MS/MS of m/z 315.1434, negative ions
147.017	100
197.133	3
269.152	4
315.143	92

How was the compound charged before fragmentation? [M-H]-. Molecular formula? C14H19F3N4O. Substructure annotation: amide, tertiary amine, piperidine, pyrimidine, trifluoromethyl. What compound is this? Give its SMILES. CCN1CCCCC1CNC(=O)c1cnc(C(F)(F)F)nc1. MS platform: Bruker timsTOF Pro 2. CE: 20 eV. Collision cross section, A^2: 183.9.
